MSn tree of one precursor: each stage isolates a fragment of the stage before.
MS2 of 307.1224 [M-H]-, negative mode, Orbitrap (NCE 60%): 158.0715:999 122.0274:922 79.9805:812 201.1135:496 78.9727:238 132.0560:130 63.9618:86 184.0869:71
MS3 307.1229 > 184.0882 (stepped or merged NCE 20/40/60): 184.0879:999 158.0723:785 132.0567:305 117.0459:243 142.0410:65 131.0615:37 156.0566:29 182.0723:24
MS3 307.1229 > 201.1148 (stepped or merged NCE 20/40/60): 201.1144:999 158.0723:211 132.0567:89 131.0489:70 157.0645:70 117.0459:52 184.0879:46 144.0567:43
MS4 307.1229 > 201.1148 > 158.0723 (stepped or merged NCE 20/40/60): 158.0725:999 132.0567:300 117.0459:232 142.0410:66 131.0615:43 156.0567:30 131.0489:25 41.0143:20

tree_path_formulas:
C14H19N4O2S- -(C3H9NO2S)-> C11H10N3-
C14H19N4O2S- -(C3H6O2S)-> C11H13N4- -(C2H5N)-> C9H8N3-
Q: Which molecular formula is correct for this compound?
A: C14H20N4O2S
Q: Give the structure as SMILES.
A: CCCS(=O)(=O)N1CCN(c2nc3ccccc3[nH]2)CC1
